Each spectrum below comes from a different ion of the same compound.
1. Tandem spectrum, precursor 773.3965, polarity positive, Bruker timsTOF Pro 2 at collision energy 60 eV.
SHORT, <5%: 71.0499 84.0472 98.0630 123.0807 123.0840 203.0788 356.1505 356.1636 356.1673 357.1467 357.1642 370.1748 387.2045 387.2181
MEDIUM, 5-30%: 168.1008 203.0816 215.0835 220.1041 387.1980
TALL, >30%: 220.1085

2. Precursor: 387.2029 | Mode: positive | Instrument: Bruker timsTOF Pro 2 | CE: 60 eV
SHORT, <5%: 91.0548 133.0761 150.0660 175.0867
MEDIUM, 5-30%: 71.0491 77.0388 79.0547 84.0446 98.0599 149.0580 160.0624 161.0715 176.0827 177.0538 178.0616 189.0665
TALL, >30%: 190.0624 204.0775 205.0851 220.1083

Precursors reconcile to 386.1946 from 773.3965 as [2M+H]+, 386.1956 from 387.2029 as [M+H]+.
{"formula": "C20H26N4O4", "fragments": "from the [2M+H]+ precursor, 220.1085 C11H14N3O2+; 203.0816 C11H11N2O2+; 168.1008 C9H14NO2+; 123.0807 C8H11O+; 71.0499 C4H7O+", "smiles": "c12c(C(=O)NC3CCC(=O)NC3C3CCCO3)cc(C(C)C)nc1onc2C"}
